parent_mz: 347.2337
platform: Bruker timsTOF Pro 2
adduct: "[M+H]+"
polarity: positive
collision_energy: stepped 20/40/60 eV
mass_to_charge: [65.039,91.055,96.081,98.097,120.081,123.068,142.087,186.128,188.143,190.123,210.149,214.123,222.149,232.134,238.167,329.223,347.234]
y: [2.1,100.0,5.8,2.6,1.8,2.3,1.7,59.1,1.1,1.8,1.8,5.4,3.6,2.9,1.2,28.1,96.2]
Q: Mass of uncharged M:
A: 346.2256
Q: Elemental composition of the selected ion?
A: C20H31N2O3+
Q: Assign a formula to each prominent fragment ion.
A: 329.223 C20H29N2O2+, 186.128 C13H16N+, 91.055 C7H7+
Q: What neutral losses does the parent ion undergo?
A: H2O (water) to 329.223
Q: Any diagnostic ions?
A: 91.055 = benzyl/tropylium
Q: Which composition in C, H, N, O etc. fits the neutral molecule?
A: C20H30N2O3
Q: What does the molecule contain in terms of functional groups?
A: amide; alcohol; tertiary amine; benzene ring; piperidine
Q: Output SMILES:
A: CC1CC(O)CN(C(=O)CC2(O)CCCN(Cc3ccccc3)C2)C1
Q: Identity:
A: rac-2-(1-benzyl-3-hydroxypiperidin-3-yl)-1-[(3R,5S)-3-hydroxy-5-methylpiperidin-1-yl]ethan-1-one
